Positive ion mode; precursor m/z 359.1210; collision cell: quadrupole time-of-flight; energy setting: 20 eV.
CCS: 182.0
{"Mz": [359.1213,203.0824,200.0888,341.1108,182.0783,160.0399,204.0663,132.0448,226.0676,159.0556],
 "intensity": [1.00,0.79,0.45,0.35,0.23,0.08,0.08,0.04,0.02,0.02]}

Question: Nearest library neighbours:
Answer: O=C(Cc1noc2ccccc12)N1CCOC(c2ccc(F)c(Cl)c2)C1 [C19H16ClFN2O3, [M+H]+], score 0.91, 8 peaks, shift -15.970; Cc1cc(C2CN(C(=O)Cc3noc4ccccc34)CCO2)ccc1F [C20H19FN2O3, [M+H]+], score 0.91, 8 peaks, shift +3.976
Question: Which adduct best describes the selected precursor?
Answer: [M+H]+
Question: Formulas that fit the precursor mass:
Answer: C15H28Cl2O3S (+0.3 ppm), C12H16F2N8OS (+0.4 ppm), C22H18N2OS (-0.7 ppm), C19H16F2N2O3 (+2.3 ppm); 101 CHNOPSFCl formulas within 10 ppm
Question: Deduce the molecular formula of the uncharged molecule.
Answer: C19H16F2N2O3
Question: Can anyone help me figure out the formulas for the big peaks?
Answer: 341.1108 C19H15F2N2O2+; 200.0888 C10H12F2NO+; 182.0783 C10H10F2N+
Question: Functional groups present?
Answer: amide, benzene ring, morpholine, aryl fluoride
Question: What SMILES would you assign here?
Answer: O=C(Cc1noc2ccccc12)N1CCOC(c2ccc(F)cc2F)C1
